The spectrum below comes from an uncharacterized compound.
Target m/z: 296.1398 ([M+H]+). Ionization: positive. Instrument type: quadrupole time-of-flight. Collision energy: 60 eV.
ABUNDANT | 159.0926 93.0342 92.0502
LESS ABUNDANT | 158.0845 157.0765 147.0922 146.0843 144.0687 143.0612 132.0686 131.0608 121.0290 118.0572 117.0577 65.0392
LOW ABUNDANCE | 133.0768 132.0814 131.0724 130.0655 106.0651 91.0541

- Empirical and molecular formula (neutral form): C17H17N3O2
- Give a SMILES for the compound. Cc1cccn2cc(CCNC(=O)c3cccc(O)c3)nc12
